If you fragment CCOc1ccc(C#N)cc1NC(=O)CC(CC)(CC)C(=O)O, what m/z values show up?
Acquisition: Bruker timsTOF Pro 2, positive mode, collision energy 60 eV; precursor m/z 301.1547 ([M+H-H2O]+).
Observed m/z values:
               m/z relative abundance
-------------------------------------
           78.0342                  8
           90.0343                 28
          105.0455                100
          117.0459                  8
          118.0296                  6
          133.0402                 14
          135.0560                 16
          161.0353                 37
